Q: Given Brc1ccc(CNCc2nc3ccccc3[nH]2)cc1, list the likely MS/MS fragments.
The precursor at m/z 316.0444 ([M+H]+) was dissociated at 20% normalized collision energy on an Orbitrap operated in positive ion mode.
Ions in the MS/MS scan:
[119.060, 356] = C7H7N2+ / [131.060, 1000] = C8H7N2+ / [168.965, 203] = C7H6Br+ / [220.100, 691] = C15H12N2+ / [299.018, 48] = C15H12BrN2+ / [316.044, 666] = C15H15BrN3+
